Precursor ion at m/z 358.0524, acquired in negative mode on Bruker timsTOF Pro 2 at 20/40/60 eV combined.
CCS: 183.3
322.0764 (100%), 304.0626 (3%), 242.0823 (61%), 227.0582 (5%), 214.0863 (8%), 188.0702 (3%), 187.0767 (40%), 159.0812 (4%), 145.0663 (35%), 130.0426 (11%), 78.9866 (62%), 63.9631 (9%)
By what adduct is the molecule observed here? [M+Cl]-
What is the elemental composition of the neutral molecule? C15H17NO5S
Precursor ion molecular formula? C15H17ClNO5S-
Interpreted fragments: 322.0764 C15H16NO5S-, 242.0823 C14H12NO3-, 78.9866 CH3O2S-
Which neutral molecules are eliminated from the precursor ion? ClH (hydrogen chloride) to 322.0764
Canonical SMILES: c1(CC)ccc2occ(C(=O)NC3CS(=O)(=O)CC3O)c2c1
